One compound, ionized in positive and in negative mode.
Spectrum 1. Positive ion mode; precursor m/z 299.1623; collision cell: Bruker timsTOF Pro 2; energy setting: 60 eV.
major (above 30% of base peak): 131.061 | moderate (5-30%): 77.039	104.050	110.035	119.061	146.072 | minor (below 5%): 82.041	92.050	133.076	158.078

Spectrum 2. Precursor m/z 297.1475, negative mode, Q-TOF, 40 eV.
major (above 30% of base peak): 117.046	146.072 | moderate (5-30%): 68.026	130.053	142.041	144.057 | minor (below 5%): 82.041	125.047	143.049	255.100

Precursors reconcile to 298.1550 from 299.1623 as [M+H]+; 298.1548 from 297.1475 as [M-H]-.
1. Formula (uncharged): C15H18N6O
2. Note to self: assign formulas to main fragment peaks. from the [M-H]- precursor, 146.072 C8H8N3-; 144.057 C8H6N3-; 142.041 C8H4N3-; 117.046 C7H5N2-; 68.026 C2H2N3-
3. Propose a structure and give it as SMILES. CC(C)n1c(CNC(=O)Cn2cncn2)nc2ccccc21
4. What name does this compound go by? N-{[1-(propan-2-yl)-1H-1,3-benzodiazol-2-yl]methyl}-2-(1H-1,2,4-triazol-1-yl)acetamide
